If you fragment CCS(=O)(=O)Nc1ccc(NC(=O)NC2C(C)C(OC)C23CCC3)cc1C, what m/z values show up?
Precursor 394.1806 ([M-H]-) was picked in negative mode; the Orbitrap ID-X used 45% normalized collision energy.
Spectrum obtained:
# Minor
120.0691,147.0564,185.0391
# Moderate
119.0612,184.0312,239.0502,302.1887,394.1826
# Major
63.9620,93.0012,121.0769,213.0705
